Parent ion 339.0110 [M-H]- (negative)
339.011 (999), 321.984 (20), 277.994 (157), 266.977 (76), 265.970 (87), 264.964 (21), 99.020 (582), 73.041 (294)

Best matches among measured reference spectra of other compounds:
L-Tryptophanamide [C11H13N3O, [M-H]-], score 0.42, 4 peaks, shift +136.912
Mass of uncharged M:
340.0182
Which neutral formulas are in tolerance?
C15H11Cl2FN2O2 (+0.3 ppm), C9H8F3N4O5P (-0.5 ppm), C11H9ClF4N4S (+3.0 ppm), C14H13O6PS (+3.6 ppm), C17H10ClN2O2P (+4.2 ppm); 128 CHNOPSFCl formulas within 10 ppm
Formula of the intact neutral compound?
C15H11Cl2FN2O2
Elemental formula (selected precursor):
C15H10Cl2FN2O2-
Which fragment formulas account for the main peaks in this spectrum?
277.994 C14H7Cl2FN-, 266.977 C13H6Cl2FO-, 265.970 C13H5Cl2FO-, 99.020 C3H3N2O2-, 73.041 C2H5N2O-
SMILES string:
c1cc(F)cc(-c2ccc(Cl)c(Cl)c2)c1C(=O)NCC(N)=O
MS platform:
Bruker timsTOF Pro 2
Energy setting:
20/40/60 eV combined
CCS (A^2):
173.1
